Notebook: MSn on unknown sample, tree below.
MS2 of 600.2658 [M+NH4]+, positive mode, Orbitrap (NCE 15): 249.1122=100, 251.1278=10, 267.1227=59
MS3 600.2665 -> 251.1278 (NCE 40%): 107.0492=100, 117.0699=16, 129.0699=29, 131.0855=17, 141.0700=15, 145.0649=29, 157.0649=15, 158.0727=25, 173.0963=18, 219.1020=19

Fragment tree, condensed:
C28H42NO13+ -(C14H23NO9)-> C14H19O4+
1. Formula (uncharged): C28H38O13
2. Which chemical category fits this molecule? Lignans, neolignans and related compounds / Lignan glycosides
3. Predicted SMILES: COc1cc(C2c3c(cc(OC)c(O)c3OC)CC(COC3OC(CO)C(O)C(O)C3O)C2CO)cc(OC)c1O
